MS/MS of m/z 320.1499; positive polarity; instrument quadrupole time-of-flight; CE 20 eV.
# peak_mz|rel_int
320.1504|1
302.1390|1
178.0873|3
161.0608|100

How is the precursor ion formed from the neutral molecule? [M+H]+. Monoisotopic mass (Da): 319.1420. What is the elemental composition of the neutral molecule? C17H21NO5. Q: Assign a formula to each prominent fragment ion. 161.0608 C10H9O2+. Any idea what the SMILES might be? N(C(=O)c1ccc(OCC=C)cc1)C1(CC(=O)O)CCOCC1. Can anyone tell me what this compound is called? 2-{4-[4-(prop-2-en-1-yloxy)benzamido]oxan-4-yl}acetic acid.
